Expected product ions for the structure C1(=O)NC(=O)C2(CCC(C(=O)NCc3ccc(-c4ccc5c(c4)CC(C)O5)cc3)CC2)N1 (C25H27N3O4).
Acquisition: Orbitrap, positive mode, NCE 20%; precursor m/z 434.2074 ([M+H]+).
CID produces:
high, over 30%: m/z 223.112 [C16H15O+]
mid, 5 to 30%: m/z 153.071; 195.076 [C9H11N2O3+]
